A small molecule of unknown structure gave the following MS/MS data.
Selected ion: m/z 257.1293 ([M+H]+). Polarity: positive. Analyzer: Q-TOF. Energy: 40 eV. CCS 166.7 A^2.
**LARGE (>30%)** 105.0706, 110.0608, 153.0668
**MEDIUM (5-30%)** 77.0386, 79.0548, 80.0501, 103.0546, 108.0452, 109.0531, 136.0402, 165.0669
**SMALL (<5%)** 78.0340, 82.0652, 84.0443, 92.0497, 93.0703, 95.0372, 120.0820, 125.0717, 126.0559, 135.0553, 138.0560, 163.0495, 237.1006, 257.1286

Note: [M+H]+ assumed; M = 257.1293 - 1.0073 = 256.1220 Da.
Considering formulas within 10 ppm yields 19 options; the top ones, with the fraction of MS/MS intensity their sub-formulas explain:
C12H17FN2O3 -1.2 ppm, 95%
C6H18FN6O2P +2.9 ppm, 77%
C15H16N2O2 +3.3 ppm, 95%
C12H20N2O2S -9.9 ppm, 95%
Tie-break: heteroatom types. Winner C15H16N2O2 (+3.3 ppm, RDBE 9); runner-up C12H17FN2O3 needs more element kinds.
Observed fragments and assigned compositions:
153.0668 C7H9N2O2+, loss of C8H8
110.0608 C6H8NO+, loss of C9H9NO
109.0531 C6H7NO+, loss of C9H10NO
105.0706 C8H9+, loss of C7H8N2O2
77.0386 C6H5+, loss of C9H12N2O2; phenyl
Verdict: 1-methyl-N-[(2-methylphenyl)methyl]-2-oxo-1,2-dihydropyridine-4-carboxamide, formula C15H16N2O2, SMILES Cc1ccccc1CNC(=O)c1ccn(C)c(=O)c1.
